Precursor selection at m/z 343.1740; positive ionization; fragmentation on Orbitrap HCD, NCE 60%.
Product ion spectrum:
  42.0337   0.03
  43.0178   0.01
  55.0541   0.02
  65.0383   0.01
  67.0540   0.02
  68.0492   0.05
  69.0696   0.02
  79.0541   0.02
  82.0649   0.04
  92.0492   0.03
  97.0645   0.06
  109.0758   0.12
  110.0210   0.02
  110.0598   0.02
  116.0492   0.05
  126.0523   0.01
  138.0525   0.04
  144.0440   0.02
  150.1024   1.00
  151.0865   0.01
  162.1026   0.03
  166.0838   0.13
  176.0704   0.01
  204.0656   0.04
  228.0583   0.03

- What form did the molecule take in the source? [M+H]+
- Neutral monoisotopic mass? 342.1667
- Seeing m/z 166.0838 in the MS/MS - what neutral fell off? C9H11N3O
- Determine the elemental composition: C16H21F3N4O
- Please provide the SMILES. Cc1nc(NC(=O)C2CCCN(CC(F)(F)F)C2)cc(C2CC2)n1
